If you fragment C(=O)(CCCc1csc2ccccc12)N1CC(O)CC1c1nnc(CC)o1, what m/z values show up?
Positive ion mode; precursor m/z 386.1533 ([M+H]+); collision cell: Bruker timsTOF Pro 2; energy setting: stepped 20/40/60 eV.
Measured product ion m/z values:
strong (>30%): 86.061 147.027 184.109 203.053 386.154
medium (5-30%): 68.051 99.056 161.043 175.058 184.035 185.043
weak (<5%): 128.062 134.019 135.026 142.078
CCS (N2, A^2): 180.8
